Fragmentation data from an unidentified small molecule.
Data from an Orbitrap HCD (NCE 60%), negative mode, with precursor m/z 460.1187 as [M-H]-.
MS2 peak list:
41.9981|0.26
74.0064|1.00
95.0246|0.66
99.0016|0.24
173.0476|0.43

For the [M-H]- case the neutral comes to 460.1187 + 1.0073 = 461.1260 Da.
Accurate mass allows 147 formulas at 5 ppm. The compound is C21H23N3O7S (+0.7 ppm, 12 rings plus double bonds).
Peak-by-peak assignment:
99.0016 C3H3N2S-, loss of C18H19NO7
95.0246 C4H3N2O-, loss of C17H19NO6S
74.0064 C2H4NS-, loss of C19H18N2O7
41.9981 CNO-, loss of C20H22N2O6S; cyanate
Identified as Lenampicillin (C21H23N3O7S); SMILES: c1(C(N)C(=O)NC2C(=O)N3C2SC(C)(C)C3C(=O)OCc2oc(=O)oc2C)ccccc1
Configuration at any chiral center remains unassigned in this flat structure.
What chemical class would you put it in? Beta lactams
